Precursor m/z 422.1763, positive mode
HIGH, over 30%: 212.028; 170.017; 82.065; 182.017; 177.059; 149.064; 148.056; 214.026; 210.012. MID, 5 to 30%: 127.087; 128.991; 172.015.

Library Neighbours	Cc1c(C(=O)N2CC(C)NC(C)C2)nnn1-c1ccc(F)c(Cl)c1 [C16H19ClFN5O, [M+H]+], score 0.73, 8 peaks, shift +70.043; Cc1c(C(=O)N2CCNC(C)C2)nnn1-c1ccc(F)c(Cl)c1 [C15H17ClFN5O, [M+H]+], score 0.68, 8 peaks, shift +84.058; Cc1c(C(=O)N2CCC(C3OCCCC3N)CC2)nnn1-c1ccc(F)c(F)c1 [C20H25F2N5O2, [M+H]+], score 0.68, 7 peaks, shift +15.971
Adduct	[M+H]+
Candidate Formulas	C20H25ClFN5O2 (+2.2 ppm), C12H29ClFN7O4S (+3.8 ppm), C22H28ClNO5 (+8.1 ppm), C20H30ClF2NO2S (+8.6 ppm); 139 CHNOPSFCl formulas within 10 ppm
Formula	C20H25ClFN5O2
Rdbe	10
Smiles	C1(C2OCCCC2N)CCN(C(=O)c2nnn(-c3ccc(F)c(Cl)c3)c2C)CC1
Instrument	Bruker timsTOF Pro 2
Collision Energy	60 eV
Ccs	203.9
